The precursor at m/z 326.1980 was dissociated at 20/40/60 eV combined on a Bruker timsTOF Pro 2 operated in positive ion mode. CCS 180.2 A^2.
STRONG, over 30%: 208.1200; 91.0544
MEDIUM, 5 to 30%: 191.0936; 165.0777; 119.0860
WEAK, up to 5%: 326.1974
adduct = [M+H]+
formula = C18H23N5O
fragments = 208.1200 C9H14N5O+; 191.0936 C9H11N4O+; 91.0544 C7H7+
smiles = C(CC)(c1ccccc1)N1CCN(c2ccc(C(N)=O)nn2)CC1
